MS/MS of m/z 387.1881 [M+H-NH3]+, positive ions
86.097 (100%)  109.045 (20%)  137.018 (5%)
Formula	C22H27F2N3O2
Smiles	CC(C)(C)C(NC(=O)NC(Cc1ccccc1F)Cc1ccccc1F)C(N)=O
Name	(2S)-2-({[1,3-bis(2-fluorophenyl)propan-2-yl]carbamoyl}amino)-3,3-dimethylbutanamide
Instrument	Bruker timsTOF Pro 2
Collision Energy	60 eV
Ccs	188.7
